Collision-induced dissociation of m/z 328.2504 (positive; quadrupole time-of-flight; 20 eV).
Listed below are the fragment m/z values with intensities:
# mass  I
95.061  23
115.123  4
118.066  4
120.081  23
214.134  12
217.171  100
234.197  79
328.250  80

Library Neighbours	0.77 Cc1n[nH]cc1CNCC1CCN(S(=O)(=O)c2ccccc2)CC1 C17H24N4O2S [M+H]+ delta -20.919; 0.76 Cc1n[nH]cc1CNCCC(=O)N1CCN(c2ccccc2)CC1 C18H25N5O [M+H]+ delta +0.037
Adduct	[M+H]+
Neutral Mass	327.2423
Candidate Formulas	C19H29N5 (+2.5 ppm), C13H31F2N5O2 (-4.5 ppm), C16H33N5S (-7.8 ppm); 6 CHNOPSFCl formulas within 10 ppm
Formula	C19H29N5
Smiles	CCN1CCN(Cc2ccccc2CNCc2c[nH]nc2C)CC1
